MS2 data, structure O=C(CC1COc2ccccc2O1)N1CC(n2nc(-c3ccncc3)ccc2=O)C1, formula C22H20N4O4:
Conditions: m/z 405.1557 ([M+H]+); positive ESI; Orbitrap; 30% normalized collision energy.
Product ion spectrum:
405.1560	43
296.1264	4
246.1357	3
232.0969	56
230.0924	100
229.1084	39
212.0818	47
200.0818	12
184.0871	3
174.0659	14
159.0550	6
135.0437	13
124.0753	3
123.0675	4
122.0598	4
71.0601	5
56.0492	15
